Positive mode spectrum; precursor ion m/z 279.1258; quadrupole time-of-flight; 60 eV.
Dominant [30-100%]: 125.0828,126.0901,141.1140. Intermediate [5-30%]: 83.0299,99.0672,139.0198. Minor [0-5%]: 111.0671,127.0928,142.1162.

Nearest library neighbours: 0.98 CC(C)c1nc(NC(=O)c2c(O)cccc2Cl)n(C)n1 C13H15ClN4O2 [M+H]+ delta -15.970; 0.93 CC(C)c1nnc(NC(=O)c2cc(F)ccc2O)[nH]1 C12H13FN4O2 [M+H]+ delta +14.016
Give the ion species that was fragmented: [M+H]+
Anyone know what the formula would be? C13H15FN4O2
Going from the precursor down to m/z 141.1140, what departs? C7H3FO2
Annotated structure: CC(C)c1nc(NC(=O)c2c(O)cccc2F)n(C)n1
